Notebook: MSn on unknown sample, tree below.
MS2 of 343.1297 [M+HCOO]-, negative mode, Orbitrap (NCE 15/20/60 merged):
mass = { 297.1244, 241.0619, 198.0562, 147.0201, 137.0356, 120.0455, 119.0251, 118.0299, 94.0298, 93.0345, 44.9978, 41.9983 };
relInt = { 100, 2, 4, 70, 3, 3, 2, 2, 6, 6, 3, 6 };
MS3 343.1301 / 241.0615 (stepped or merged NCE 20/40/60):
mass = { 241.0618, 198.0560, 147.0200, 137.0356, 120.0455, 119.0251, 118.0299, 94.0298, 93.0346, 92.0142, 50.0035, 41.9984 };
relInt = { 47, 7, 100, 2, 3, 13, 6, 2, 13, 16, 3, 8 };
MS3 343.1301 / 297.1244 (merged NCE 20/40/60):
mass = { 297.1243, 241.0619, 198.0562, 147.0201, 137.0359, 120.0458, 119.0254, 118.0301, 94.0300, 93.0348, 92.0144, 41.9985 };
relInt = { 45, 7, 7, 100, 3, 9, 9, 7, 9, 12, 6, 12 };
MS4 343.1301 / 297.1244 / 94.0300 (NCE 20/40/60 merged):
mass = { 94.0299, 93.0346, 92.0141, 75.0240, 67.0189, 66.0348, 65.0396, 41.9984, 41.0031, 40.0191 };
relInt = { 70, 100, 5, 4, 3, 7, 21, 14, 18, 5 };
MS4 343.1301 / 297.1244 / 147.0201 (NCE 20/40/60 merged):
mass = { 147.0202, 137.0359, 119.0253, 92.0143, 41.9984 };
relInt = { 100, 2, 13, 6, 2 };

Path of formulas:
C18H19N2O5-, minus C5H10O2 gives C13H9N2O3-
C18H19N2O5-, minus CH2O2 gives C17H17N2O3-, minus C12H13NO2 gives C5H4NO-
C18H19N2O5-, minus CH2O2 gives C17H17N2O3-, minus C10H14O gives C7H3N2O2-
Question: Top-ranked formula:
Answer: C17H18N2O3
Question: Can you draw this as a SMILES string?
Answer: CC1(C)CC(NC(=O)c2cc[nH]c(=O)c2)c2ccccc2O1
